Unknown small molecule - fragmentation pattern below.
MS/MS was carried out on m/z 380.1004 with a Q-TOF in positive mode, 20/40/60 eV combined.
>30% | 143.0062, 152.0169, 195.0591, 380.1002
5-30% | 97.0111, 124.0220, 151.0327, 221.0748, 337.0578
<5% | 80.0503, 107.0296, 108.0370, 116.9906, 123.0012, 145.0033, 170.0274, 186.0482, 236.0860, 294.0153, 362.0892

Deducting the [M+H]+ adduct from the precursor gives 380.1004 - 1.0073 = 379.0931 Da.
Only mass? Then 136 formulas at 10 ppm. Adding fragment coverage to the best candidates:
C13H16F3N5O3S +1.4 ppm, 100%
C16H18FN5OS2 -1.5 ppm, 99%
C18H19ClFN3OS +2.6 ppm, 100%
C17H19FN3O2PS +3.1 ppm, 100%
Fragments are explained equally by C18H19ClFN3OS and C13H16F3N5O3S; identified formula C18H19ClFN3OS (+2.6 ppm, RDBE 10).
The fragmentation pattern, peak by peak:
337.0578 C16H15ClFN2OS+, loss of C2H5N
221.0748 C11H13N2OS+, loss of C7H7ClFN
195.0591 C9H11N2OS+, loss of C9H9ClFN
152.0169 C7H6NOS+, loss of C11H14ClFN2
151.0327 C7H7N2S+, loss of C11H13ClFNO
143.0062 C7H5ClF+, loss of C11H15N3OS
124.0220 C6H6NS+, loss of C12H14ClFN2O
Matched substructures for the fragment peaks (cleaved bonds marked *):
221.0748 *CCN(CC*)C(=O)c1csc(C2CC2)n1
152.0169 *C(=O)c1csc(C2CC2)n1
143.0062 *Cc1c(F)cccc1Cl
124.0220 *c1csc(C2CC2)n1
Confirmed: c1ccc(F)c(CN2CCN(C(=O)c3csc(C4CC4)n3)CC2)c1Cl (C18H19ClFN3OS).
